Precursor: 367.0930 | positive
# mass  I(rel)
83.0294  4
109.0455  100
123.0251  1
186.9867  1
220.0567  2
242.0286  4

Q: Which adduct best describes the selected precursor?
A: [M+H]+
Q: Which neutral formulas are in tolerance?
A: C17H16F2N2O3S (+2.1 ppm), C8H24ClN6O2PS2 (+7.9 ppm), C13H20Cl2F4N2O (-8.6 ppm); 154 CHNOPSFCl formulas within 10 ppm
Q: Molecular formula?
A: C17H16F2N2O3S
Q: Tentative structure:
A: C1CCN1S(=O)(=O)c1cc(C(=O)NCc2ccc(F)cc2)ccc1F
Q: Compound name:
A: 3-(azetidine-1-sulfonyl)-4-fluoro-N-[(4-fluorophenyl)methyl]benzamide
Q: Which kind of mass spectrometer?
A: Bruker timsTOF Pro 2
Q: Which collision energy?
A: 40 eV
Q: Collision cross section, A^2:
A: 189.4
